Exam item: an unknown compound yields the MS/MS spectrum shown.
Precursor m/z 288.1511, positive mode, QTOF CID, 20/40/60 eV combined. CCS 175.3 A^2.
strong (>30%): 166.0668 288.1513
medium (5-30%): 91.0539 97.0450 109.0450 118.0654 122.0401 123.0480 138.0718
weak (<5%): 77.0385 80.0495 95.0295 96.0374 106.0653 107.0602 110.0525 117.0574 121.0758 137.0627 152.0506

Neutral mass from [M+H]+: 288.1511 - 1.0073 = 287.1438 Da.
Taking C16H18FN3O from the 17 candidates at 10 ppm (+1.5 ppm error, RDBE 9).
Assigned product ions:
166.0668 C9H9FNO+, loss of C7H10N2
138.0718 C8H9FN+, loss of C8H10N2O
123.0480 C7H6FN+, loss of C9H13N2O
122.0401 C7H5FN+, loss of C9H14N2O
109.0450 C7H6F+, loss of C9H13N3O; fluorobenzyl
Cleaved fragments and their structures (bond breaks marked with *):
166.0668 *C(=O)c1ccc(N(C)C)c(F)c1
138.0718 *c1ccc(N(C)C)c(F)c1
Answer: C16H18FN3O, c1(C(C)NC(=O)c2ccc(N(C)C)c(F)c2)ccncc1
Other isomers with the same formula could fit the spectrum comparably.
